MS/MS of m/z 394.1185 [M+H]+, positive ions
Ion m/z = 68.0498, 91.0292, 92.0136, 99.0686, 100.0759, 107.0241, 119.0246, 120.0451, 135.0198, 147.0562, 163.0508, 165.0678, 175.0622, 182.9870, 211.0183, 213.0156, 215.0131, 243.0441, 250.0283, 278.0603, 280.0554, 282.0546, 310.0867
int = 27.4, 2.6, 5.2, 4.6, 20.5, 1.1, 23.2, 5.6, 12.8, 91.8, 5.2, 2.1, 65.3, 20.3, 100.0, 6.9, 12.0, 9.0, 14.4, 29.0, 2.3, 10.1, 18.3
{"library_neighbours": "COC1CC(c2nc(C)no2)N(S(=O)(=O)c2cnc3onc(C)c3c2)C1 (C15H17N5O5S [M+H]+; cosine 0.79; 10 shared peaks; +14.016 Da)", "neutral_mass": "393.1107", "formula": "C16H19N5O5S", "fragments": "310.0867 C13H16N3O4S+, 278.0603 C12H12N3O3S+, 250.0283 C10H8N3O3S+, 182.9870 C6H3N2O3S+, 147.0562 C8H7N2O+, 119.0246 C6H3N2O+, 100.0759 C5H10NO+, 68.0498 C4H6N+", "smiles": "CCc1noc2ncc(S(=O)(=O)N3CC(OC)CC3c3nc(C)no3)cc12", "instrument": "Bruker timsTOF Pro 2", "collision_energy": "40 eV", "ccs": "188.1"}
